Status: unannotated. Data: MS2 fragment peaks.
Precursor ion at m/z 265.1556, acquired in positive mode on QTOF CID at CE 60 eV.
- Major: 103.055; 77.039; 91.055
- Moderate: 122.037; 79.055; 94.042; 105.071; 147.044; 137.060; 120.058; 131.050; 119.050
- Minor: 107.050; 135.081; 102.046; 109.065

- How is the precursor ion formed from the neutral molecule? [M+H]+
- Which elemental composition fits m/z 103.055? C8H7+
- Neutral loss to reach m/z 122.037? C7H15N2O
- MolecularFormula: C14H20N2O3
- Please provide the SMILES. COc1cccc2c1OCC(NC(=O)NC(C)C)C2
